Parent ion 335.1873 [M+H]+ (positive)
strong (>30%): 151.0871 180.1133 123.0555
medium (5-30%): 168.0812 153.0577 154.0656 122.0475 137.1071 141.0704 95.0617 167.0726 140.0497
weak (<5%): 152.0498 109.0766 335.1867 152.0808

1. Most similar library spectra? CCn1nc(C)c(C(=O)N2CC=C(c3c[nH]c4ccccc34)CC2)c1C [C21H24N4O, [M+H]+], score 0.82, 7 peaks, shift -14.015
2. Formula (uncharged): C20H22N4O
3. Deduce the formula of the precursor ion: C20H23N4O+
4. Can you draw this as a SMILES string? CCn1nc(C)c(C(=O)N2CC=C(c3ccc(C#N)cc3)CC2)c1C
5. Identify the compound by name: 4-[1-(1-ethyl-3,5-dimethyl-1H-pyrazole-4-carbonyl)-1,2,3,6-tetrahydropyridin-4-yl]benzonitrile
6. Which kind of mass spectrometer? Bruker timsTOF Pro 2
7. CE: 40 eV
8. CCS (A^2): 195.4
